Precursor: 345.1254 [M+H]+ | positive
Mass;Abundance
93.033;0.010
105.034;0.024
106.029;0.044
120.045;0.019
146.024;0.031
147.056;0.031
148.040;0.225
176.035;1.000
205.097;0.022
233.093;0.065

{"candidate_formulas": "C18H17FN2O4 (+2.6 ppm), C12H22ClFN2O6 (+9.0 ppm), C7H18F5N6O2P (+9.4 ppm); 84 CHNOPSFCl formulas within 10 ppm", "formula": "C18H17FN2O4", "precursor_ion": "C18H18FN2O4+", "fragments": "148.040 C8H6NO2+, 146.024 C8H4NO2+, 106.029 C6H4NO+", "diagnostic_ions": "105.034 = benzoyl", "groups": "amide, lactam, benzene ring, aryl fluoride", "smiles": "CC(COc1cccc(F)c1)NC(=O)c1cccc2c1OCC(=O)N2", "instrument": "Bruker timsTOF Pro 2", "collision_energy": "40 eV", "ccs": "182.4"}
